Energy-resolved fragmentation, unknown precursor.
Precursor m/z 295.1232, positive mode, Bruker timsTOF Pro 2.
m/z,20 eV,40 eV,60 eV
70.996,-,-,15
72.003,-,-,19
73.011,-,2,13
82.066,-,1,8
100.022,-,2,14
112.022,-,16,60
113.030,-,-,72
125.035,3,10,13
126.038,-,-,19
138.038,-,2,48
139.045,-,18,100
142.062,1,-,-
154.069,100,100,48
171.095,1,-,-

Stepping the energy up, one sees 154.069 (C8H12NS+) lose its lead to 139.045 (C7H9NS+).
ADDUCT: [M+H]+
FRAGMENTS: 154.069 C8H12NS+, 139.045 C7H9NS+, 138.038 C7H8NS+, 126.038 C6H8NS+, 125.035 C5H5N2O2+, 100.022 C4H6NS+
FORMULA: C13H18N4O2S
SMILES: n1c(C)csc1C(C)(CC)NC(=O)Nc1cc(C)on1
